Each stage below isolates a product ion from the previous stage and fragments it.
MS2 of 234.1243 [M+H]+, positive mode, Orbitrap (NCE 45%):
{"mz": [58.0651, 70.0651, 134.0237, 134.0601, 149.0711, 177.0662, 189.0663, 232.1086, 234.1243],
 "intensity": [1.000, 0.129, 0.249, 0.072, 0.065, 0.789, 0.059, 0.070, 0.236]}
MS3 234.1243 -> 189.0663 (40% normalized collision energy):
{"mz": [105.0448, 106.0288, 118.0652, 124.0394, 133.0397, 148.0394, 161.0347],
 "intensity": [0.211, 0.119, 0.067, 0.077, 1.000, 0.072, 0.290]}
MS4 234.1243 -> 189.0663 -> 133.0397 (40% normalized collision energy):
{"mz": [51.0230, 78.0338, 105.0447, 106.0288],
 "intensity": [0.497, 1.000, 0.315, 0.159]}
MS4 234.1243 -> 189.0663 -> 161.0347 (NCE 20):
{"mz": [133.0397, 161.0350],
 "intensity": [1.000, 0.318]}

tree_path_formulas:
C12H16N3O2+ -(C2H7N)-> C10H9N2O2+ -(C3H4O)-> C7H5N2O+
C12H16N3O2+ -(C2H7N)-> C10H9N2O2+ -(C2H4)-> C8H5N2O2+
Question: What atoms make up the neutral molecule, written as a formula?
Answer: C12H15N3O2
Question: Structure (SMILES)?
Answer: CN1CCN(c2cccc3[nH]c(=O)oc23)CC1
Question: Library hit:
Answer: Pardoprunox
